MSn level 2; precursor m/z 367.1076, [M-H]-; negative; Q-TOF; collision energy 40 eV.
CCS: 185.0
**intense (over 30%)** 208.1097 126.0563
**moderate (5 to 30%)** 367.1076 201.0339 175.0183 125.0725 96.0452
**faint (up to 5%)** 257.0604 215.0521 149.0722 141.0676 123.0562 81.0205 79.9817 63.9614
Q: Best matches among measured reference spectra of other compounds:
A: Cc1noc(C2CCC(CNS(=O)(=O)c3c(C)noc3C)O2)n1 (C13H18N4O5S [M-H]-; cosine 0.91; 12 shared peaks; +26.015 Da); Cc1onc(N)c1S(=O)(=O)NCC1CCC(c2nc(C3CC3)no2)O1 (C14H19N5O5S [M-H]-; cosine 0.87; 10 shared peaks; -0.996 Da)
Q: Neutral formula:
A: C15H20N4O5S
Q: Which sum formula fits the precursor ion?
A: C15H19N4O5S-
Q: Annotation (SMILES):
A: O=S(=O)(NCC1CCC(c2nc(C3CC3)no2)O1)c1c(C)noc1C
Q: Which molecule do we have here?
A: N-{[(2R,5S)-5-(3-cyclopropyl-1,2,4-oxadiazol-5-yl)oxolan-2-yl]methyl}-3,5-dimethyl-1,2-oxazole-4-sulfonamide
